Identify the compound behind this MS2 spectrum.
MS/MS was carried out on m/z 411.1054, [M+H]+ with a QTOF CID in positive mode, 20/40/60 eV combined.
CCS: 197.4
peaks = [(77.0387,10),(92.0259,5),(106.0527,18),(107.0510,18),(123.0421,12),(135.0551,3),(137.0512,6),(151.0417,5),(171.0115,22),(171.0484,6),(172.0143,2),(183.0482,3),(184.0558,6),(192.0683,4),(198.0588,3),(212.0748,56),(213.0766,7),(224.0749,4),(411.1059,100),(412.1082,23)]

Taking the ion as [M+H]+, the neutral mass is 411.1054 - 1.0073 = 410.0981 Da.
Of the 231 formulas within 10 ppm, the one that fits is C16H16F2N6O3S (+2.1 ppm, RDBE 11).
Assign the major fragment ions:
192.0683 C8H7FN5+, loss of C8H10FNO3S
151.0417 C6H4FN4+, loss of C10H13FN2O3S
77.0387 C6H5+, loss of C10H12F2N6O3S; phenyl
The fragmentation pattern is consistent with COc1ccc(S(=O)(=O)N2CC(Nc3ccc4nnc(C(F)F)n4n3)C2)cc1, formula C16H16F2N6O3S.
